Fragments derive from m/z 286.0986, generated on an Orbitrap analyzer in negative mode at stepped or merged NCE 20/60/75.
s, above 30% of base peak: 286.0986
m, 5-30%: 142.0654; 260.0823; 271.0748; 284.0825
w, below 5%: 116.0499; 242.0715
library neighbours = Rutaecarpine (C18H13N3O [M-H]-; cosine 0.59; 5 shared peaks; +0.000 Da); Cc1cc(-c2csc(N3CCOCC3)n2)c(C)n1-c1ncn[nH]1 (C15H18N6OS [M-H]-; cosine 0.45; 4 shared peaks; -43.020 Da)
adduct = [M-H]-
candidate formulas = C18H13N3O (+0.1 ppm), C10H23ClNO4P (+1.9 ppm), C9H19ClFN3O4 (+3.7 ppm); 17 CHNOPSFCl formulas within 5 ppm
formula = C18H13N3O
fragments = 271.0748 C17H9N3O-, 260.0823 C16H10N3O-, 142.0654 C10H8N-, 116.0499 C8H6N-
rdbe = 14
class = Organoheterocyclic compounds / Indoles and derivatives
name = Parvine
smiles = O=c1c2cnccc2cc2n1CCc1c-2[nH]c2ccccc12
main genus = Sarcocephalus
